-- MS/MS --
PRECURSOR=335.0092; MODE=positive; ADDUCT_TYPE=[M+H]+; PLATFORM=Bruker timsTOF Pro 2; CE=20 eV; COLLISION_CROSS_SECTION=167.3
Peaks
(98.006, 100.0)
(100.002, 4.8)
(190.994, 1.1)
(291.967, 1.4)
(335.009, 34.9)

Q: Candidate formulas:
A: C13H16ClO2PS2 (+0.4 ppm), C12H12ClFN2O2S2 (+1.9 ppm), C11H11ClN2O6S (-2.1 ppm); 113 CHNOPSFCl formulas within 10 ppm
Q: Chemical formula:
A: C12H12ClFN2O2S2
Q: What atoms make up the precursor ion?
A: C12H13ClFN2O2S2+
Q: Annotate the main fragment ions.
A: 98.006 C4H4NS+
Q: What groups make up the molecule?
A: sulfonamide; benzene ring; thiazole; aryl fluoride; aryl chloride
Q: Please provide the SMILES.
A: Cc1cc(S(=O)(=O)N(C)Cc2nccs2)c(Cl)cc1F
Q: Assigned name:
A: 2-chloro-4-fluoro-N,5-dimethyl-N-[(1,3-thiazol-2-yl)methyl]benzene-1-sulfonamide
